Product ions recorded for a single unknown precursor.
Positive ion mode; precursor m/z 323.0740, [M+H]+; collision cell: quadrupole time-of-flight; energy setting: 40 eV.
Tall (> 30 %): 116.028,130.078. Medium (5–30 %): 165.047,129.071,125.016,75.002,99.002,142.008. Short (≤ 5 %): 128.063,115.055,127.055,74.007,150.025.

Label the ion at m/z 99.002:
C3H3N2S+
Mass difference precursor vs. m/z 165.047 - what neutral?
C4H6N4OS
State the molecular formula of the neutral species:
C14H15ClN4OS
Resolved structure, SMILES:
Cc1nnc(NC(=O)NC(c2ccc(Cl)cc2)C2CC2)s1
